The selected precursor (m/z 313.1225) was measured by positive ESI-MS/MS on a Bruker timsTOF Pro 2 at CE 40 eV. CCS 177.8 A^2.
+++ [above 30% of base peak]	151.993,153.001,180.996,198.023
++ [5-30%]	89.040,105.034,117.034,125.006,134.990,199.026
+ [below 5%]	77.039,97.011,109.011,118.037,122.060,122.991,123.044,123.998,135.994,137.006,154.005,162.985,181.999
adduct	[M+H]+
formula	C14H20N2O4S
smiles	CCOC1CC(NC(=O)c2cc(C)ccc2S(N)(=O)=O)C1
